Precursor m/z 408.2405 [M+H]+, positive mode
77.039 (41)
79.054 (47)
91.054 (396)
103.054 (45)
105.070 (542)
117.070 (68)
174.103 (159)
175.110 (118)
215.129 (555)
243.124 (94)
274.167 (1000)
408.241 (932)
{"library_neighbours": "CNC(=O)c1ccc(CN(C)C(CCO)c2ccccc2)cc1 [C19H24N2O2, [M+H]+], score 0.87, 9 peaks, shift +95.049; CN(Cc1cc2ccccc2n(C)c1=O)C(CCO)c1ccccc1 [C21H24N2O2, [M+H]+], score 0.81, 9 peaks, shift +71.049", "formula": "C23H29N5O2", "precursor_ion": "C23H30N5O2+", "fragments": "274.167 C14H20N5O+, 215.129 C12H15N4+, 174.103 C10H12N3+, 105.070 C8H9+, 91.054 C7H7+", "smiles": "Cc1cc(C)nc(-n2nc(C)c(CC(=O)N(C)C(CCO)c3ccccc3)c2C)n1", "instrument": "Bruker timsTOF Pro 2", "collision_energy": "20/40/60 eV combined", "ccs": "207.1"}
